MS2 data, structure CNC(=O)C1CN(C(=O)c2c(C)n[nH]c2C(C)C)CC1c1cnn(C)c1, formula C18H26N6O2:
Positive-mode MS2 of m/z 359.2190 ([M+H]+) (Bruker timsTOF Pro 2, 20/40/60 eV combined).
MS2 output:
above 30% of base peak	151.087 / 209.140
5-30%	95.061 / 123.056 / 123.092 / 133.076 / 136.063 / 136.087 / 178.098 / 180.114 / 359.219
below 5%	83.061 / 121.076 / 124.087 / 135.055 / 149.072 / 235.119
Collision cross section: 189.7
